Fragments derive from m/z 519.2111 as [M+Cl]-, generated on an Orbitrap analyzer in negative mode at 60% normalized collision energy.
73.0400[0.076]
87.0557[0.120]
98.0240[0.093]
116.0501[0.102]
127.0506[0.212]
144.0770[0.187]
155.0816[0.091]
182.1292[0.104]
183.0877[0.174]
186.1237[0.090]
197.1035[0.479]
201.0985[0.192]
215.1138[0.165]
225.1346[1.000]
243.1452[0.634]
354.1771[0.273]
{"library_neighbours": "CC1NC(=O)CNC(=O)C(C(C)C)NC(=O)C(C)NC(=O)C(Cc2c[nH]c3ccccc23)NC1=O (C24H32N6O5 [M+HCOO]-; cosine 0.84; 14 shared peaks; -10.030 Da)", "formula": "C24H32N6O5", "class": "Carboxylic acids and derivatives", "np_class": "Amino acids and Peptides / Oligopeptides / Cyclic peptides", "name": "Segetalin b", "smiles": "CC1NC(=O)C(Cc2c[nH]c3ccccc23)NC(=O)C(C)NC(=O)C(C(C)C)NC(=O)CNC1=O", "main_family": "Caryophyllaceae"}
